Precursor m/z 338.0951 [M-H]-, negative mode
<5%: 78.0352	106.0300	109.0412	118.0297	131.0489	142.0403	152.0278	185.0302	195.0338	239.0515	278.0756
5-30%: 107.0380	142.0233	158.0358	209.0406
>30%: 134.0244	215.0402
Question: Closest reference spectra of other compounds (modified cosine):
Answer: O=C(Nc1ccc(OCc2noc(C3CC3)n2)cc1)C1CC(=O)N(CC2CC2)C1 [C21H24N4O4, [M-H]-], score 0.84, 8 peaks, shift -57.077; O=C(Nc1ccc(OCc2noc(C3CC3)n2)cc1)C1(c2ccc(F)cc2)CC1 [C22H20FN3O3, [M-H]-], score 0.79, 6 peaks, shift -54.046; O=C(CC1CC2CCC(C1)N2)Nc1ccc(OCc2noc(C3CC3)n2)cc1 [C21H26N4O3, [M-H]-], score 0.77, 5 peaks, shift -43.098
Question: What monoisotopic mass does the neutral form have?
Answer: 339.1031
Question: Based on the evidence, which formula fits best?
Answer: C15H15F2N3O4
Question: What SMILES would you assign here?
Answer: n1oc(C2CC2)nc1COc1ccc(NC(=O)C(F)(F)CO)cc1
Question: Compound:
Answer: N-{4-[(5-cyclopropyl-1,2,4-oxadiazol-3-yl)methoxy]phenyl}-2,2-difluoro-3-hydroxypropanamide
Question: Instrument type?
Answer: Bruker timsTOF Pro 2
Question: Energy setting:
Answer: 40 eV
Question: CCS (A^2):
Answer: 181.2
